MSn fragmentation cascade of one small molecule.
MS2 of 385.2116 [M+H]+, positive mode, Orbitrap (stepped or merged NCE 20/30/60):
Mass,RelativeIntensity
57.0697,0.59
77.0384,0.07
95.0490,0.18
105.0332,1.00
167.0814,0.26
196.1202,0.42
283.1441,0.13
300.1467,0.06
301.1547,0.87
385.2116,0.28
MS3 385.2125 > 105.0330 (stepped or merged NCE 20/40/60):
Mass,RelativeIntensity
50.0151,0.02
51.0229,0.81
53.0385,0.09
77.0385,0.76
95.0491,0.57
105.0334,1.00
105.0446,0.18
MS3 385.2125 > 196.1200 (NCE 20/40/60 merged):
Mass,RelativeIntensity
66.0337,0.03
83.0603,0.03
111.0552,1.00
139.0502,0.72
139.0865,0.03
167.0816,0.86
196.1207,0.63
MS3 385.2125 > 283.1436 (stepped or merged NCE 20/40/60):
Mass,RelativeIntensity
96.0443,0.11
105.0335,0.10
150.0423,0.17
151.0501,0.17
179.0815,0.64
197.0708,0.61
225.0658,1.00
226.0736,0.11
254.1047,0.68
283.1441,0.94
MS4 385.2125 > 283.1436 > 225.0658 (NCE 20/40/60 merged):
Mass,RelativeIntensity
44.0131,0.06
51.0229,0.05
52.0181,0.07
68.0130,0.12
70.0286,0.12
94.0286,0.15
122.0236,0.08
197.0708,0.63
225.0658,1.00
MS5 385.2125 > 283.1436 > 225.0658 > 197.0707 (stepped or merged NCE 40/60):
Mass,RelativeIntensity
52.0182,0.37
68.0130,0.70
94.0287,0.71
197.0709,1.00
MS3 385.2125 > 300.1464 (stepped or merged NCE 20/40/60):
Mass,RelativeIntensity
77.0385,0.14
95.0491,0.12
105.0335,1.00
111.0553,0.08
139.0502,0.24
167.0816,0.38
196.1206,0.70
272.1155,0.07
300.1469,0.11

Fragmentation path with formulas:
C22H29N2O4+ -(C15H24N2O3)-> C7H5O+
C22H29N2O4+ -(C12H13O2)-> C10H16N2O2+
C22H29N2O4+ -(C5H10O2)-> C17H19N2O2+ -(C4H10)-> C13H9N2O2+ -(CO)-> C12H9N2O+
C22H29N2O4+ -(C5H9O)-> C17H20N2O3+
Molecular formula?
C22H28N2O4
Propose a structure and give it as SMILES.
CCOc1cc(NC(=O)C(C)(C)C)c(OCC)cc1NC(=O)c1ccccc1
